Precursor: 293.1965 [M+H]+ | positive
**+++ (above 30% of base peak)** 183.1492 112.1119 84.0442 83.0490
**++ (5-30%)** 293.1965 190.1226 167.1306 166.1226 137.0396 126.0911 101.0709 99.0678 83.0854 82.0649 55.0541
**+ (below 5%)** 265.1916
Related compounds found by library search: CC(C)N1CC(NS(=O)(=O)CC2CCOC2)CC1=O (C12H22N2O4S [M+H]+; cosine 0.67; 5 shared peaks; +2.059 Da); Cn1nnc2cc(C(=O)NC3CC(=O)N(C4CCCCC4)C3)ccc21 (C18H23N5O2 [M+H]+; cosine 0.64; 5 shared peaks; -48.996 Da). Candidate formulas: C15H32OS2 (-0.8 ppm), C14H28O6 (+2.2 ppm), C15H24N4O2 (-2.4 ppm), C8H21FN10O (+2.9 ppm), C8H24N10S (-4.8 ppm); 6 CHNOPSFCl formulas within 5 ppm. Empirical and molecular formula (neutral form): C15H24N4O2. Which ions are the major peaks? 166.1226 C10H16NO+, 112.1119 C7H14N+, 84.0442 C4H6NO+, 83.0854 C6H11+, 83.0490 C5H7O+. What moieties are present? lactam, alcohol. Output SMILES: O=C1C(n2cc(CCCO)nn2)CCN1C1CCCCC1. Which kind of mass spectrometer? Orbitrap ID-X. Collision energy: NCE 30%.
